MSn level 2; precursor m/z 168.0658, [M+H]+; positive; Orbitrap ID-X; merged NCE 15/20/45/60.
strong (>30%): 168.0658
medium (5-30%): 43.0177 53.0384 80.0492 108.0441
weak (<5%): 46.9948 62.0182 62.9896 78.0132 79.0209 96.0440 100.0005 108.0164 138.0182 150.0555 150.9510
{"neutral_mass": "167.0582", "formula": "C8H9NO3", "rdbe": "5", "smiles": "Cc1oc(C2CC2)nc1C(=O)O"}
